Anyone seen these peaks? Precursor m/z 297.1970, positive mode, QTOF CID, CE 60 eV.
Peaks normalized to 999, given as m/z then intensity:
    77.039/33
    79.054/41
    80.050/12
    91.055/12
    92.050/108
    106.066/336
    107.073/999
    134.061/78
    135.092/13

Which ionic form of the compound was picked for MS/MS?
[M+H]+
Write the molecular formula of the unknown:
C19H24N2O
Which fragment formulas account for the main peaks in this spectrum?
107.073 C7H9N+, 106.066 C7H8N+, 92.050 C6H6N+
Resolved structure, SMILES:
CC(C)(c1ccccc1)C(C)NC(=O)Cc1ccc(C)nc1
